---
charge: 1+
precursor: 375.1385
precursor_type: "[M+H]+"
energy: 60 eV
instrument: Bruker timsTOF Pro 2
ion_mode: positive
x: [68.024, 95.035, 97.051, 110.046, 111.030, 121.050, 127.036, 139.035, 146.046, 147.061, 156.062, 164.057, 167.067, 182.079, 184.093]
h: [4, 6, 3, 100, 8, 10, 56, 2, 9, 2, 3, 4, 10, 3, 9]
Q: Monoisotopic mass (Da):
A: 374.1303
Q: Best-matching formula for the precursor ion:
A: C17H17F2N6O2+
Q: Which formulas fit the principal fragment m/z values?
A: 184.093 C10H12F2N+; 167.067 C10H9F2+; 146.046 C6H4N5+; 127.036 C7H5F2+; 110.046 C3H4N5+
Q: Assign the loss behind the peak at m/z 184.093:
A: C7H5N5O2
Q: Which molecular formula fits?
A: C17H16F2N6O2
Q: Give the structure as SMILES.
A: O=C(CCc1nc(-c2nnc[nH]2)no1)N1CCC(c2c(F)cccc2F)C1
Q: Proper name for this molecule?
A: 1-[3-(2,6-difluorophenyl)pyrrolidin-1-yl]-3-[3-(4H-1,2,4-triazol-3-yl)-1,2,4-oxadiazol-5-yl]propan-1-one
